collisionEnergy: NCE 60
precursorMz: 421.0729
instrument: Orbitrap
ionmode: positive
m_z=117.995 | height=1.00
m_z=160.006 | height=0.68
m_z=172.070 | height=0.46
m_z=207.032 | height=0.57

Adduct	[M+H]+
Neutral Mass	420.0659
Formula	C18H17ClN4O4S
Fragments	207.032 C10H8ClN2O+; 160.006 C5H6NO3S+; 117.995 C3H4NO2S+
